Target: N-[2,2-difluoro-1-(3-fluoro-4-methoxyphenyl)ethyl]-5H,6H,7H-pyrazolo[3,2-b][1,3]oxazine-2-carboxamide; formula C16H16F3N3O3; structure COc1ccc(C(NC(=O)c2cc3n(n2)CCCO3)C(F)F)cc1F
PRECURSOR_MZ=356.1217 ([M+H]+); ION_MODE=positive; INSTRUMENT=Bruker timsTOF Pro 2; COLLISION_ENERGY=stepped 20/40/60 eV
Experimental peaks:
109.0453 (4), 127.0358 (11), 139.0557 (42), 141.0515 (3), 151.0507 (41), 159.0421 (3), 174.0291 (5), 189.0528 (100)
CCS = 251.8
